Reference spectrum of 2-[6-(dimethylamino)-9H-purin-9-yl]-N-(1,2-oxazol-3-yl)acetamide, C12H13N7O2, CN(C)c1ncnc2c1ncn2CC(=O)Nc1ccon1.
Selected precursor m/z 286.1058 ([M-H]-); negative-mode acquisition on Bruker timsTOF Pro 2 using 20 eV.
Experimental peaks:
Ion m/z	Abundance	ion
83.0216	142
83.0259	195	C3H3N2O-
132.0437	285
162.0789	1000	C7H8N5-
177.0949	104
286.1063	241	C12H12N7O2-
Collision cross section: 179.2
